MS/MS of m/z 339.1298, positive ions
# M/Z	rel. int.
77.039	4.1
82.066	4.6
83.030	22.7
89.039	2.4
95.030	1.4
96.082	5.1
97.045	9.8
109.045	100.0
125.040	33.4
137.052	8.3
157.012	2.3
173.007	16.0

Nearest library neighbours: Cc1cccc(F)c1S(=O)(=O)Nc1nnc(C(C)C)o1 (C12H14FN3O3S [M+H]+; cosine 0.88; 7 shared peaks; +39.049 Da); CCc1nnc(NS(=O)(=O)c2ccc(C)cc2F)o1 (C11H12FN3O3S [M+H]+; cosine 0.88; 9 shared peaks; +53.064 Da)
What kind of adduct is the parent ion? [M+H]+
Neutral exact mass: 338.1213
Empirical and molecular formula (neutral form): C15H19FN4O2S
Looking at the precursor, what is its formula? C15H20FN4O2S+
Key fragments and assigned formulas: 173.007 C7H6FO2S+; 109.045 C7H6F+; 97.045 C6H6F+; 96.082 C6H10N+; 82.066 C5H8N+
Which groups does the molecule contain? sulfonamide, benzene ring, piperidine, aryl fluoride
Structure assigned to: 1-(2-fluoro-4-methylbenzenesulfonyl)-3-[(1H-1,2,4-triazol-1-yl)methyl]piperidine
Deduced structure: Cc1ccc(S(=O)(=O)N2CCCC(Cn3cncn3)C2)c(F)c1
MS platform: Bruker timsTOF Pro 2
Collision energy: 60 eV
Collision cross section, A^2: 174.0
